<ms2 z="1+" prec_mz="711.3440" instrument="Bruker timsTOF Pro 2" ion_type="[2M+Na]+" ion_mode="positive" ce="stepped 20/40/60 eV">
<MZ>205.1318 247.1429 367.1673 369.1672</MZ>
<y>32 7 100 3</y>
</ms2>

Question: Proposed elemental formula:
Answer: C16H28N2O4S
Question: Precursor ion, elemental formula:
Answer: C32H56N4NaO8S2+
Question: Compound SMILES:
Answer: CC(C)(C)S(=O)(=O)CC(=O)N1CCCCC1CN1CCCC1=O
